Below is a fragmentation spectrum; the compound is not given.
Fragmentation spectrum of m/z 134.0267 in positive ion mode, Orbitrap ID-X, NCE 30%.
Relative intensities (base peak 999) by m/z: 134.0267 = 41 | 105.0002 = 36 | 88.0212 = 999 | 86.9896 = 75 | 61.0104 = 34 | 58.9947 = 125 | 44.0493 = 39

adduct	[M+H]+
neutral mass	133.0197
precursor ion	C4H8NO2S+
formula	C4H7NO2S
class	Organic acids and derivatives / Carboxylic acids and derivatives
groups	carboxylic acid; secondary amine; thioether
name	Timonacic
smiles	O=C(O)C1CSCN1
